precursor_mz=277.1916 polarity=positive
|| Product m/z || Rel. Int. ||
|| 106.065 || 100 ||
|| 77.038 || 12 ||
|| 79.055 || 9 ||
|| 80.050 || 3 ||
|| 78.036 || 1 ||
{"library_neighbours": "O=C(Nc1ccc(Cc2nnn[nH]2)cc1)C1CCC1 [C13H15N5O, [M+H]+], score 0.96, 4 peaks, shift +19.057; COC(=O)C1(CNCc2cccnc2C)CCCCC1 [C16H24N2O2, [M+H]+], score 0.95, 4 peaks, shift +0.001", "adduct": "[M+H]+", "formula": "C16H24N2O2", "groups": "amide, tertiary amine, benzene ring", "smiles": "CCN(CC)Cc1ccc(NC(=O)C2CCOC2)cc1", "name": "N-{4-[(diethylamino)methyl]phenyl}oxolane-3-carboxamide", "instrument": "Bruker timsTOF Pro 2", "collision_energy": "60 eV", "ccs": "174.0"}
